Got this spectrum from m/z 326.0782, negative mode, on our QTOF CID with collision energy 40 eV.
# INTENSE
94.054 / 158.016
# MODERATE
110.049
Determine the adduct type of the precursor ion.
[M-H]-
Possible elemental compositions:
C12H9F4N7 (-0.2 ppm), C14H15F2N3O2S (+0.5 ppm), C17H14FN3OS (+4.0 ppm), C9H15F6N3OS (+4.5 ppm), C10H16F6NO2P (+9.8 ppm); 71 CHNOPSFCl formulas within 10 ppm
Which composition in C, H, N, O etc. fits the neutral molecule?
C14H15F2N3O2S
Functional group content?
aniline nitrogen; sulfonamide; benzene ring; pyrazole; aryl fluoride
Resolved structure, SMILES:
Cc1n[nH]c(C)c1S(=O)(=O)N1CCCc2cc(F)c(F)cc21
